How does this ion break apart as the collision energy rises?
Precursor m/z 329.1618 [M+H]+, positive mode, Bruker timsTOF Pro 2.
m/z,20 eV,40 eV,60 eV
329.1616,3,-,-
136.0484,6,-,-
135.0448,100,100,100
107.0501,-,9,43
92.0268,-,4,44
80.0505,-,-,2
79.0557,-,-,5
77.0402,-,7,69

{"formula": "C17H20N4O3", "smiles": "CCc1ncncc1C(=O)NCCNC(=O)c1ccc(OC)cc1"}
